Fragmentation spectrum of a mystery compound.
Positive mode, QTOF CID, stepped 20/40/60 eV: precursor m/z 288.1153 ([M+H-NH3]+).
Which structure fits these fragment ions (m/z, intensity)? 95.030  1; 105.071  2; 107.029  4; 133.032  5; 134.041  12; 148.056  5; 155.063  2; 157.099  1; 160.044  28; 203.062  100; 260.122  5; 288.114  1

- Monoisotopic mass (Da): 304.1336
- Formula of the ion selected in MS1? C15H15FN3O2+
- List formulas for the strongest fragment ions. 260.122 C14H15FN3O+; 203.062 C11H8FN2O+; 160.044 C9H5FN2+
- m/z 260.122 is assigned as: C14H15FN3O+
- What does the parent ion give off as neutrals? CO (carbon monoxide) to 260.122
- State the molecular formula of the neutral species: C15H17FN4O2
- Degrees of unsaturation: 9
- Predicted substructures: amide, benzene ring, pyrazole, aryl fluoride
- Structure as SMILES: CCN(CC(N)=O)C(=O)c1cc(C)n(-c2ccc(F)cc2)n1
